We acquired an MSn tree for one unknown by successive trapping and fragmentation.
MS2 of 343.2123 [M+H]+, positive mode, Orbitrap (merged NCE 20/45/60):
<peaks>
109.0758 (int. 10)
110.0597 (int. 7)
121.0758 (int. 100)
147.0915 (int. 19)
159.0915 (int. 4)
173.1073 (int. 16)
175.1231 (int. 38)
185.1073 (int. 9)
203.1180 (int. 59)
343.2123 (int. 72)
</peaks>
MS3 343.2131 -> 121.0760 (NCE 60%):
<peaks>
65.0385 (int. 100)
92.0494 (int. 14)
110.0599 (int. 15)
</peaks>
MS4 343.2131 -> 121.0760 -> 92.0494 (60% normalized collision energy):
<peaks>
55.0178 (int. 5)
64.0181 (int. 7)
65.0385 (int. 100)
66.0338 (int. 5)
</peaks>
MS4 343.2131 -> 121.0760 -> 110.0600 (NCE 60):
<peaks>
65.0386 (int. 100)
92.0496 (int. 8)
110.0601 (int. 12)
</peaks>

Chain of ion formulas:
C19H27N4O2+ -(C12H18N2O2)-> C7H9N2+ -(CH3N)-> C6H6N+
1. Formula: C19H26N4O2
2. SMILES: Cc1ccc(N2CCC(C(=O)N3CCN(C4CC4)C(=O)C3)CC2)nc1
3. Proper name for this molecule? 1-cyclopropyl-4-[1-(5-methylpyridin-2-yl)piperidine-4-carbonyl]piperazin-2-one
